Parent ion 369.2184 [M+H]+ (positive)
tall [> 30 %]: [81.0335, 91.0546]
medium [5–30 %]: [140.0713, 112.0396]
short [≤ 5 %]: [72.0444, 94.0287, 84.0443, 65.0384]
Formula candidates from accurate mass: C22H28N2O3 (+3.1 ppm), C13H33N6O2PS (-3.3 ppm), C18H34ClFO4 (-5.0 ppm); 45 CHNOPSFCl formulas within 10 ppm. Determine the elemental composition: C22H28N2O3. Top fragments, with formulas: 140.0713 C7H10NO2+, 112.0396 C5H6NO2+, 91.0546 C7H7+, 81.0335 C5H5O+. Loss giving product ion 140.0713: C15H19NO. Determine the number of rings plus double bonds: 10. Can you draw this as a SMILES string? O=C(C1CC(=O)N(Cc2ccco2)C1)N(CC)C(CC)Cc1ccccc1. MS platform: Bruker timsTOF Pro 2. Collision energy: 60 eV. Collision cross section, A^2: 185.2.
